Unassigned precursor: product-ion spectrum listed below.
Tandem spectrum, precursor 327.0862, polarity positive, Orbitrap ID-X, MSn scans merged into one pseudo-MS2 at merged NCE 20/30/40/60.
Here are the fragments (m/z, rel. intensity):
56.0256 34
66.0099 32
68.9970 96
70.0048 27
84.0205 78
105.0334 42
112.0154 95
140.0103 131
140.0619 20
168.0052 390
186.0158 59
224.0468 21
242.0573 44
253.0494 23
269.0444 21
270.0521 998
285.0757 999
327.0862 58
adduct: [M+H]+
neutral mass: 326.0790
precursor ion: C18H15O6+
fragments: 285.0757 C16H13O5+, 270.0521 C15H10O5+, 242.0573 C14H10O4+
neutral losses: C2H2O (ketene) to 285.0757
formula: C18H14O6
rdbe: 12
class: Phenylpropanoids and polyketides / Flavonoids
groups: ester, phenol, methoxy, benzene ring
smiles: c1(O)cc(OC(C)=O)c(OC)c2oc(-c3ccccc3)cc(=O)c12
